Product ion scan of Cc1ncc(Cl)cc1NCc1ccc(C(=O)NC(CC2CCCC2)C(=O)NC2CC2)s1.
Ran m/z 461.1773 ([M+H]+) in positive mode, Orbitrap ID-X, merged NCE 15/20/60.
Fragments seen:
# +++ [30-100%]
237.025 [C11H10ClN2S+], 376.124 [C19H23ClN3OS+], 404.119 [C20H23ClN3O2S+]
# ++ [5-30%]
110.990 [C5H3OS+], 204.045, 265.020 [C12H10ClN2OS+], 319.147 [C17H23N2O2S+], 461.177 [C23H30ClN4O2S+]
# + [0-5%]
123.997, 144.021, 201.048 [C11H9N2S+], 203.037
